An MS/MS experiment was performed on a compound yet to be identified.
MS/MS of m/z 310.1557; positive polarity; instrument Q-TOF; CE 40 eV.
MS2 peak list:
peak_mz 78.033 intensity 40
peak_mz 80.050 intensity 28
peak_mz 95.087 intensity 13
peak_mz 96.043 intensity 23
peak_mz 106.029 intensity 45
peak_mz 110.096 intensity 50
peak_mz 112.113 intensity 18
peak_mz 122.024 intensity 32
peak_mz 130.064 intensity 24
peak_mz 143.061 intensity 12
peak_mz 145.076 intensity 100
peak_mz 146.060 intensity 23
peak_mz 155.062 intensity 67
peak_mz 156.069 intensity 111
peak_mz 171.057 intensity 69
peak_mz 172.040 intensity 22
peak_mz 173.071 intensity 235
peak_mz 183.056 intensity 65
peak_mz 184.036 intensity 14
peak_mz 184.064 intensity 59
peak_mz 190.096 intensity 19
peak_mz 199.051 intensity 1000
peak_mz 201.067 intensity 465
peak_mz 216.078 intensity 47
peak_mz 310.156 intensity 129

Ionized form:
[M+H]+
Which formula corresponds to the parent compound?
C18H19N3O2
Identify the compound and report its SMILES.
O=C(c1cccnc1Oc1cccnc1)N1CC2CCCC2C1
